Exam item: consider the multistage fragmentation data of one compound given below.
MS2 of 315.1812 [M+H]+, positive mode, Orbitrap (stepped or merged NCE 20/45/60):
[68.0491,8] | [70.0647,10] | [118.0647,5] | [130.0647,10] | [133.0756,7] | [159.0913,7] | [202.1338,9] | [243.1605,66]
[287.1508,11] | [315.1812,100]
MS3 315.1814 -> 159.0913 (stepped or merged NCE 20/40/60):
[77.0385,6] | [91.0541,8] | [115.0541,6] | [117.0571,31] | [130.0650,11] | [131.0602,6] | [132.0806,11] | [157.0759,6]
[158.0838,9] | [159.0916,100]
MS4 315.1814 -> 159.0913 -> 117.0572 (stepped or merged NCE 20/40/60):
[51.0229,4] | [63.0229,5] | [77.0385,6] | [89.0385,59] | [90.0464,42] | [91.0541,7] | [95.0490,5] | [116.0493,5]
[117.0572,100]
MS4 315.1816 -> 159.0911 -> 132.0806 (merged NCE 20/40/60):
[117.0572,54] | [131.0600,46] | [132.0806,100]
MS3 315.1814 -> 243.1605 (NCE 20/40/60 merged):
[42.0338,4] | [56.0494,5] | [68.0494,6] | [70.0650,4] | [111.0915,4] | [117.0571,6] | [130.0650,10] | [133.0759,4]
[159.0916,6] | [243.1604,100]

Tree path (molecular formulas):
C17H23N4O2+ -(C7H12N2O2)-> C10H11N2+ -(C2H4N)-> C8H7N+
C17H23N4O2+ -(C7H12N2O2)-> C10H11N2+ -(CHN)-> C9H10N+
C17H23N4O2+ -(C3H4O2)-> C14H19N4+
Formula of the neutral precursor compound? C17H22N4O2. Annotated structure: CCOC(=O)N1CCN(c2cc(C)nn2-c2ccccc2)CC1.
